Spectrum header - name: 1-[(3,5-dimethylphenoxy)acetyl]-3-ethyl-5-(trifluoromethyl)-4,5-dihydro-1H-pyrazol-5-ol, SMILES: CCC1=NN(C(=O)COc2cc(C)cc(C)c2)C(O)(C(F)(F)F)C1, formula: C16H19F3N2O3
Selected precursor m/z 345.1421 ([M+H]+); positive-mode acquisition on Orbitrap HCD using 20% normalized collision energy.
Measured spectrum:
W [<5%] at m/z 107.0850 [C8H11+], 131.0599, 160.0753 [C10H10NO+], 178.0859 [C10H12NO2+], 188.1178.
M [5-30%] at m/z 123.0236, 123.0799 [C8H11O+], 163.0749 [C10H11O2+], 165.0629 [C6H8F3N2+], 195.0735 [C7H10F3N2O+], 223.0686 [C8H10F3N2O2+], 327.1315 [C16H18F3N2O2+], 345.1411 [C16H20F3N2O3+].
S [>30%] at m/z 135.0799 [C9H11O+], 183.0736 [C6H10F3N2O+].
